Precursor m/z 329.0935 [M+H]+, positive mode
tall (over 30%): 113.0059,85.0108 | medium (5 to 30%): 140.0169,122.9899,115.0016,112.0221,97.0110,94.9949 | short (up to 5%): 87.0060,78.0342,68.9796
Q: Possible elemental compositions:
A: C9H15ClF2N6O3 (0.0 ppm), C8H15F2N6O4P (+0.5 ppm), C15H15F3N2OS (+1.5 ppm); 82 CHNOPSFCl formulas within 10 ppm
Q: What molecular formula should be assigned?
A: C15H15F3N2OS
Q: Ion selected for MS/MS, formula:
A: C15H16F3N2OS+
Q: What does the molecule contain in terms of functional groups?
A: amide, tertiary amine, benzene ring, thiophene, trifluoromethyl
Q: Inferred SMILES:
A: CN(Cc1ccc(C(F)(F)F)cc1)Cc1cc(C(N)=O)cs1
Q: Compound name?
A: 5-{[methyl({[4-(trifluoromethyl)phenyl]methyl})amino]methyl}thiophene-3-carboxamide
Q: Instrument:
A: Bruker timsTOF Pro 2
Q: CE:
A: 60 eV
Q: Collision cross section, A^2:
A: 177.6
